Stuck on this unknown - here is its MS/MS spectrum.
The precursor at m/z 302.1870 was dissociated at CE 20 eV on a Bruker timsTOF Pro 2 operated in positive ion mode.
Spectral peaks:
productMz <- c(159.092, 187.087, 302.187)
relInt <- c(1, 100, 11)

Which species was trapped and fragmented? [M+H]+
What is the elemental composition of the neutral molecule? C17H23N3O2
Compound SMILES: CCC1(CNCc2ccnn2-c2ccccc2OC)COC1
